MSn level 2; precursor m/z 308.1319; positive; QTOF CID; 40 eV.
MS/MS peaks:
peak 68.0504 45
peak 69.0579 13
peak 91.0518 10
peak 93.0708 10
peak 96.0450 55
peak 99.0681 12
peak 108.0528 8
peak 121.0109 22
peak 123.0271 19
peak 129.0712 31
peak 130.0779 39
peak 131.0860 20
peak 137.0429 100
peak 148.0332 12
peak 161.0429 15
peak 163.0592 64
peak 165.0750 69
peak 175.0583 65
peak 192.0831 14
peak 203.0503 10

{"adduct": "[M+H]+", "precursor_ion": "C16H22NO3S+", "fragments": "175.0583 C11H11S+; 165.0750 C10H13S+; 163.0592 C10H11S+; 137.0429 C8H9S+; 130.0779 C10H10+; 129.0712 C10H9+; 96.0450 C5H6NO+; 68.0504 C4H6N+", "formula": "C16H21NO3S", "rdbe": "7", "smiles": "CCCC(=O)OCc1cccc(SC2CCN(C)C2=O)c1"}
